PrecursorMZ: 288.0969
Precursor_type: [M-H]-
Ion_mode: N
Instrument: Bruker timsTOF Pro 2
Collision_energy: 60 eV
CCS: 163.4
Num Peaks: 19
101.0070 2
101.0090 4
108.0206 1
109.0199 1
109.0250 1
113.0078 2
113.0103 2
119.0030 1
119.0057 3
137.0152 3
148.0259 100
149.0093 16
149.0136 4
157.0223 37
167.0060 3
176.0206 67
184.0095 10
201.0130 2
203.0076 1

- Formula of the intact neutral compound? C12H14F3N3O2
- In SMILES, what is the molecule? NC1(C(=O)Nc2cc(C(F)(F)F)c[nH]c2=O)CCCC1
